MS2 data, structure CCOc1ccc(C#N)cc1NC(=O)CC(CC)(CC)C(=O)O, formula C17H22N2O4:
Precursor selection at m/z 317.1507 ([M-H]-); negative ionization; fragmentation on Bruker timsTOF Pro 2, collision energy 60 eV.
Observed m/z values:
105.0220 (9), 132.0332 (100, C7H4N2O-), 133.0412 (69, C7H5N2O-), 159.0189 (3, C8H3N2O2-)
